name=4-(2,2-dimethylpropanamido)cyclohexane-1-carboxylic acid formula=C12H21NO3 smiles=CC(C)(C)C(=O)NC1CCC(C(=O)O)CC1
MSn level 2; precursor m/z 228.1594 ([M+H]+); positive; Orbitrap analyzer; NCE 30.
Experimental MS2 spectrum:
strong (>30%): 102.091 [C5H12NO+] 126.091 [C7H12NO+] 57.070 [C4H9+] 81.070 [C6H9+]
medium (5-30%): 228.160 [C12H22NO3+] 182.154 [C11H20NO+] 84.081 [C5H10N+]
weak (<5%): 127.075 [C7H11O2+]
